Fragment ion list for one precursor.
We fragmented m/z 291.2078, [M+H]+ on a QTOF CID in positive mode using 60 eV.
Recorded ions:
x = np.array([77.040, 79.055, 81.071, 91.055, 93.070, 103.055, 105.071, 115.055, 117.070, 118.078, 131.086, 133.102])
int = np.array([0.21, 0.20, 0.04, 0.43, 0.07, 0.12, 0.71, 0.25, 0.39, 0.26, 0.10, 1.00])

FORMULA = C17H26N2O2
SMILES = Cc1cc(C)c(CNC(=O)NC2CC(CCO)C2)c(C)c1
NAME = 3-[3-(2-hydroxyethyl)cyclobutyl]-1-[(2,4,6-trimethylphenyl)methyl]urea
